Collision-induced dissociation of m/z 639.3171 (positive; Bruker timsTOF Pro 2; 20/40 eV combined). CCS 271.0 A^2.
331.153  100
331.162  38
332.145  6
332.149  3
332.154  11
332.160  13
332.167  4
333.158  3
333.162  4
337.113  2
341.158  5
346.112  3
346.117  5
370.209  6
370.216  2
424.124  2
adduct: [2M+Na]+
formula: C18H20N4O
